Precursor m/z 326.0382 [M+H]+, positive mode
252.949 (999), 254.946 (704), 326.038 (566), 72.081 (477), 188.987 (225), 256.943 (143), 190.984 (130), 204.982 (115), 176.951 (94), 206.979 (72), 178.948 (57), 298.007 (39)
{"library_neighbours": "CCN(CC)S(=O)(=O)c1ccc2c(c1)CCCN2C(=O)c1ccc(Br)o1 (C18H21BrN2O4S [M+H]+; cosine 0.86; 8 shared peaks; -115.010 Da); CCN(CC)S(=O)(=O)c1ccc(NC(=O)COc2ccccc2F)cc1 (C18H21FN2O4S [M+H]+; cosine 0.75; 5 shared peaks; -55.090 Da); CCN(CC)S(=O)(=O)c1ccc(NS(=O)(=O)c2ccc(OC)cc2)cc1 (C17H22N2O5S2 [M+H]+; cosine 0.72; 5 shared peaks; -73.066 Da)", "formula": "C12H17Cl2NO3S", "fragments": "298.007 C10H14Cl2NO3S+, 252.949 C8H7Cl2O3S+, 188.987 C8H7Cl2O+, 72.081 C4H10N+", "rdbe": "4", "name": "2,5-dichloro-4-ethoxy-N,N-diethylbenzene-1-sulfonamide", "smiles": "CCOc1cc(Cl)c(S(=O)(=O)N(CC)CC)cc1Cl", "instrument": "Bruker timsTOF Pro 2", "collision_energy": "20 eV", "ccs": "166.1"}
